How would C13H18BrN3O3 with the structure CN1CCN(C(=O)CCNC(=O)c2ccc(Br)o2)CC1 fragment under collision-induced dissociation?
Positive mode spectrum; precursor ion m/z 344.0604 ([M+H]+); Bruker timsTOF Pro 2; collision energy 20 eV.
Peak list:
101.108 = 100
155.119 = 8
172.924 = 3
198.123 = 2
201.950 = 11
243.961 = 55
344.061 = 77
CCS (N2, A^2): 166.9
